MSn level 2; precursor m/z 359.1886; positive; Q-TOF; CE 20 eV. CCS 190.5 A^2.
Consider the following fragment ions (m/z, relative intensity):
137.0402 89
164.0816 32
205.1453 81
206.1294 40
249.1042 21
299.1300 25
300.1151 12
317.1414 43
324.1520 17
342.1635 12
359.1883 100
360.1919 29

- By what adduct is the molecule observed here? [M+H]+
- Which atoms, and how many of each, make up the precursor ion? C19H24FN4O2+
- Assign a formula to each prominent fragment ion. 317.1414 C16H18FN4O2+, 205.1453 C11H17N4+, 137.0402 C8H6FO+
- Formula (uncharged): C19H23FN4O2
- What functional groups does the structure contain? amide; lactam; benzene ring; pyrazole; aryl fluoride
- Canonical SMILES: CC(C)n1nccc1C1NC(=O)CCC1NC(=O)c1ccc(C)c(F)c1
